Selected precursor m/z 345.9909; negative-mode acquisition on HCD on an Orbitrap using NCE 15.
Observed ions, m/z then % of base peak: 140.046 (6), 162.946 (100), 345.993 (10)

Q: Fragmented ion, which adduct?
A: [M+Cl]-
Q: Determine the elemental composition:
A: C12H13N3OS3
Q: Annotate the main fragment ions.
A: 162.946 C3H3N2S3-
Q: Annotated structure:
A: CSc1nsc(SCCC(=O)Nc2ccccc2)n1
